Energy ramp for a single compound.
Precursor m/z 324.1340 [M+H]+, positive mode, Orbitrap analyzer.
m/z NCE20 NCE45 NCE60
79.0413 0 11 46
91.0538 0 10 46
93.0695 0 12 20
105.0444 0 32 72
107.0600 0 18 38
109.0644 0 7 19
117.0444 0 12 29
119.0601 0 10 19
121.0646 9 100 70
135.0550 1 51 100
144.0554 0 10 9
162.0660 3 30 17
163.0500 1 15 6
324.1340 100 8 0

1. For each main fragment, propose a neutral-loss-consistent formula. 162.0660 C8H8N3O+; 144.0554 C8H6N3+; 121.0646 C8H9O+; 119.0601 C7H7N2+; 117.0444 C7H5N2+; 109.0644 C7H9O+; 93.0695 C7H9+; 91.0538 C7H7+
2. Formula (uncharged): C18H17N3O3
3. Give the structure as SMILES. COc1ccccc1CCC(=O)Nc1cc(-c2cccnc2)no1
4. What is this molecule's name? 3-(2-METHOXYPHENYL)-N-[3-(PYRIDIN-3-YL)-1,2-OXAZOL-5-YL]PROPANAMIDE
